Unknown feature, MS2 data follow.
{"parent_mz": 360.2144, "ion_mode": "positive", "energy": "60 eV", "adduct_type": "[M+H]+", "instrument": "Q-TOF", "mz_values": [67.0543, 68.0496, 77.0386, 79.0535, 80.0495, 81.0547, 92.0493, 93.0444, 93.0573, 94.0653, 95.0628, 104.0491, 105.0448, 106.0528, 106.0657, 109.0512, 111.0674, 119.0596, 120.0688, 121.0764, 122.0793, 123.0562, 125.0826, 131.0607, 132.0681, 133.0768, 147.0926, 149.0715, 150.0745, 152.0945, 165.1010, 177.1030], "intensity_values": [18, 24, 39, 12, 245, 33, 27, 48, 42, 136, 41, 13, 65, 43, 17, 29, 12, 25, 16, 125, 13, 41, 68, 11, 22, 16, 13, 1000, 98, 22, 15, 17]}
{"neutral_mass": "359.2070", "precursor_ion": "C17H26N7O2+", "fragments": "149.0715 C8H9N2O+; 125.0826 C5H9N4+; 121.0764 C7H9N2+; 106.0528 C6H6N2+; 105.0448 C6H5N2+; 93.0573 C6H7N+; 93.0444 C5H5N2+; 80.0495 C5H6N+", "formula": "C17H25N7O2", "rdbe": "9", "groups": "amide; aniline nitrogen; piperazine; pyrazole", "smiles": "Cc1n[nH]c(N2CCN(C(=O)c3c4c(nn3C)C(C)OC(C)C4)CC2)n1"}
